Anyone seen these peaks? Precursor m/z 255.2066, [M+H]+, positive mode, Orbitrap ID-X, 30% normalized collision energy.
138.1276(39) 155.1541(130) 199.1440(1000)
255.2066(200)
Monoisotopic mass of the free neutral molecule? 254.1994
Which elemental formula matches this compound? C14H26N2O2
What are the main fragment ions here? 199.1440 C10H19N2O2+, 155.1541 C9H19N2+, 138.1276 C9H16N+
Resolved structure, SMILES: CC(C)(C)OC(=O)N1CCC2(CCNCC2)CC1
